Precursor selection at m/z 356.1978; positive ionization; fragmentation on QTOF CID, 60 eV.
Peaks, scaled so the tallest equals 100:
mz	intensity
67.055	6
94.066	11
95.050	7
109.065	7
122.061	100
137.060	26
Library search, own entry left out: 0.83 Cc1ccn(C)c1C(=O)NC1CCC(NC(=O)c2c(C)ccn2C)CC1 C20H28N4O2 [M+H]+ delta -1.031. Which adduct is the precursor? [M+H]+. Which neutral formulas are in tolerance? C10H26FN9O2S (-2.5 ppm), C20H25N3O3 (+2.6 ppm), C15H26ClN7O (+5.0 ppm), C15H25F4N3O2 (+6.3 ppm); 42 CHNOPSFCl formulas within 10 ppm. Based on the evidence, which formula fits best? C20H25N3O3. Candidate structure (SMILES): Cc1oc(C)c(C(=O)N2CC3CC2CN3C(=O)c2cc(C)n(C)c2)c1C.
